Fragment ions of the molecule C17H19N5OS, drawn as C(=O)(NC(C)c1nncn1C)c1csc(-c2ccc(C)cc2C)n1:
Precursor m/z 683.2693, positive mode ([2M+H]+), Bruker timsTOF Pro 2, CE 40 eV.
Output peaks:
342.1388:100 259.0915:15 110.0698:5
Collision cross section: 229.3
